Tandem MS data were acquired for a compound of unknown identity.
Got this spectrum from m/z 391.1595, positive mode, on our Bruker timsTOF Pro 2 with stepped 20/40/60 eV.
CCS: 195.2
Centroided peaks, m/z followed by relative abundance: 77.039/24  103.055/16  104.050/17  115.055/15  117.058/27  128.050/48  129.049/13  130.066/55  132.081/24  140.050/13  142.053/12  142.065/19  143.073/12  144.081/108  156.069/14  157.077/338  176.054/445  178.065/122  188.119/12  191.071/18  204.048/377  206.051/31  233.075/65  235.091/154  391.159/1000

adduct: [M+H]+
precursor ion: C22H23N4OS+
fragments: 235.091 C12H15N2OS+, 233.075 C12H13N2OS+, 204.048 C11H10NOS+, 176.054 C10H10NS+, 157.077 C10H9N2+
diagnostic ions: 77.039 = phenyl
formula: C22H22N4OS
rdbe: 14
groups: amide, benzene ring, pyridine, thiophene, pyrazole
smiles: Cc1cc(C)c2c(C)c(C(=O)N(C)Cc3cnn(-c4ccccc4)c3)sc2n1
name: N,3,4,6-tetramethyl-N-[(1-phenyl-1H-pyrazol-4-yl)methyl]thieno[2,3-b]pyridine-2-carboxamide
